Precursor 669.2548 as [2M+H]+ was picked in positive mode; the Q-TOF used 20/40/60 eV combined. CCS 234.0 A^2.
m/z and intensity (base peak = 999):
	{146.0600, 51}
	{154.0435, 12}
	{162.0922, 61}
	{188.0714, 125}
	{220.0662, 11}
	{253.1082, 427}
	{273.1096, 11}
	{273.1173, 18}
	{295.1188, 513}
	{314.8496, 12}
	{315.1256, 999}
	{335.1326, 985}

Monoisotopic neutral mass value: 334.1241
Assigned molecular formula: C16H16F2N4O2
Note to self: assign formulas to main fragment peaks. 315.1256 C16H16FN4O2+, 295.1188 C16H15N4O2+, 253.1082 C14H13N4O+, 146.0600 C9H8NO+
Notes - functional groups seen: amide; benzene ring; pyrazole
Suggested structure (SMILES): CC(=O)N1CCc2cc(C(=O)Nc3c(C(F)F)n[nH]c3C)ccc21
